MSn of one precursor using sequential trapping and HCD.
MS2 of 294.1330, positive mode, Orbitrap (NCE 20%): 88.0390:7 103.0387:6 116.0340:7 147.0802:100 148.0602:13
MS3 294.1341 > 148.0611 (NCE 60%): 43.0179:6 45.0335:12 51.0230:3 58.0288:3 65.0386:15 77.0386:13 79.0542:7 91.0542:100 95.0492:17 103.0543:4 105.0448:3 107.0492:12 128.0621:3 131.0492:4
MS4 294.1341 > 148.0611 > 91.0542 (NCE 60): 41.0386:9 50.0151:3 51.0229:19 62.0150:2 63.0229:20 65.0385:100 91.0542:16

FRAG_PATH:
C15H20NO5+ -(C10H10O)-> C5H10NO4+
adduct	[M+H]+
formula	C15H19NO5
smiles	COC(=O)COCC(=O)NC1CC(C)Oc2ccccc21
